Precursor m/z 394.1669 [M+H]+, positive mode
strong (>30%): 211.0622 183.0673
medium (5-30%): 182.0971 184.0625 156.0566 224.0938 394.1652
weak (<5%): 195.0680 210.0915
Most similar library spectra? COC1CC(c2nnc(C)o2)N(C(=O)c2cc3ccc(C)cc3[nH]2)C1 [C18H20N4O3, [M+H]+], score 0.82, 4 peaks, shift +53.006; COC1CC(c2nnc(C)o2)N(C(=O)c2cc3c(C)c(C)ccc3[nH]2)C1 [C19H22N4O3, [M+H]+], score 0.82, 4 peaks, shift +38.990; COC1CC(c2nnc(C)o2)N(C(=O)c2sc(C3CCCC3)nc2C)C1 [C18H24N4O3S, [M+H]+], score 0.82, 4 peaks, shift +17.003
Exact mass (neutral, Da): 393.1590
Molecular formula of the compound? C24H19N5O
Which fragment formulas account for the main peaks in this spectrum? 211.0622 C11H7N4O+, 183.0673 C10H7N4+, 182.0971 C13H12N+
Putative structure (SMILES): c1(C#N)cnn(-c2cccc(C(=O)N(C)c3ccc(-c4ccccc4)cc3)c2)c1N
Which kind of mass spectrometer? Bruker timsTOF Pro 2
Energy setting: 40 eV
Collision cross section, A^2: 195.4
